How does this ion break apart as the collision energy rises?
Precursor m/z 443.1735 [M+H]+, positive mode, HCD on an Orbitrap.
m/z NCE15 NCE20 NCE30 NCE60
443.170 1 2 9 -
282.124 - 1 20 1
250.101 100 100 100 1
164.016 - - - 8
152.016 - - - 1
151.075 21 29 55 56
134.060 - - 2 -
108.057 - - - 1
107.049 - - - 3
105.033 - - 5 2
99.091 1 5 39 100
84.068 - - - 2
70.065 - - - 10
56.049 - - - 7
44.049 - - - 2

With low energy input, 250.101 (C12H16N3OS+) is the prominent product ion; with high energy input, 99.091 (C5H11N2+) is.
1. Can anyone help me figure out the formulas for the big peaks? 250.101 C12H16N3OS+, 151.075 C9H11O2+, 99.091 C5H11N2+
2. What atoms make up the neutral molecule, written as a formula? C22H26N4O4S
3. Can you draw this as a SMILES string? COc1ccc(CNC(=O)N2CCN(Cc3nc(-c4ccco4)cs3)CC2)cc1OC
